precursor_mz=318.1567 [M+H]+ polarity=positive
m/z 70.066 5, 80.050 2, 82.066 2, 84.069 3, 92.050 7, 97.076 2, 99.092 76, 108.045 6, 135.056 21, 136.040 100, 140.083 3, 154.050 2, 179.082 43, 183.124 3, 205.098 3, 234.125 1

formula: C15H19N5O3
groups: amide; tertiary amine; pyridine; piperazine
smiles: Cc1nc(CN2CCN(C(=O)c3cncc(C)c3O)CC2)no1
instrument: Bruker timsTOF Pro 2
collision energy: 40 eV
ccs: 174.5
